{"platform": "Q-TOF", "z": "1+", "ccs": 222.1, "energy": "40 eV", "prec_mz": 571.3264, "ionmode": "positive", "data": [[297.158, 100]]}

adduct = [2M+Na]+
neutral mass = 274.1681
formula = C16H22N2O2
fragments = 297.158 C16H22N2NaO2+
